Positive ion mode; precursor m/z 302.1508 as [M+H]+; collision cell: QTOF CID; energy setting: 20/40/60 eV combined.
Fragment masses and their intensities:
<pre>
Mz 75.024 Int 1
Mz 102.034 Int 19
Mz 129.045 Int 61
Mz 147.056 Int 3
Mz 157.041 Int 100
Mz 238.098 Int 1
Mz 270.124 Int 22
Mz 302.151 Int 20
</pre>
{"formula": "C16H19N3O3", "fragments": "270.124 C15H16N3O2+; 157.041 C9H5N2O+; 129.045 C8H5N2+", "smiles": "COCC1CC(OC)CN1C(=O)c1cccc2nccnc12", "name": "5-[(2S,4S)-4-methoxy-2-(methoxymethyl)pyrrolidine-1-carbonyl]quinoxaline"}
